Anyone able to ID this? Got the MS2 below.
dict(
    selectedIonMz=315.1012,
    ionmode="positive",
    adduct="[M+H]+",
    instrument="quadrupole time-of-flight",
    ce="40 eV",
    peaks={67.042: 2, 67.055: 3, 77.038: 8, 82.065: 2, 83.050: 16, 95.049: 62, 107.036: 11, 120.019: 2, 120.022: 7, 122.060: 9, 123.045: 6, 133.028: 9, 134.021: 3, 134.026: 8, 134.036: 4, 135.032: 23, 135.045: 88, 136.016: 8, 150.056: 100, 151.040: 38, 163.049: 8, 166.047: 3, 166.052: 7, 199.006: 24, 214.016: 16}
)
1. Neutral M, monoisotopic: 314.0936
2. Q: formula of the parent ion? C13H19N2O5S+
3. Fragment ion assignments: 214.016 C8H8NO4S+, 199.006 C8H7O4S+, 150.056 C8H8NO2+, 135.045 C8H7O2+, 135.032 C7H5NO2+, 133.028 C8H5O2+, 122.060 C7H8NO+, 83.050 C5H7O+
4. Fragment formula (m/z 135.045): C8H7O2+
5. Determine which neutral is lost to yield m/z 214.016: C5H11NO
6. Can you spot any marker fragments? 135.045 = methylenedioxybenzyl or methoxybenzoyl, 77.038 = phenyl
7. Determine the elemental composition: C13H18N2O5S
8. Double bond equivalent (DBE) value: 6
9. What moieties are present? amide; methoxy; sulfonamide; benzene ring
10. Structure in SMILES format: COc1ccc(S(=O)(=O)NCC2CCOC2)cc1C(N)=O
